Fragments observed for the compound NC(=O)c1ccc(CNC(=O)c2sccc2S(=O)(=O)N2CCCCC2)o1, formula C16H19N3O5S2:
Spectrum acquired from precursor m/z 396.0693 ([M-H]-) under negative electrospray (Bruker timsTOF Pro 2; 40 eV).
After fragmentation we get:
Big peaks, >30%: 146.958 [C4H3O2S2-],82.997 [C4H3S-]
Mid-size peaks, 5-30%: 230.032 [C9H12NO2S2-],166.069
Small peaks, <5%: 82.067 [C5H8N-],165.033,146.030 [C5H8NO2S-]
CCS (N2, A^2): 189.6
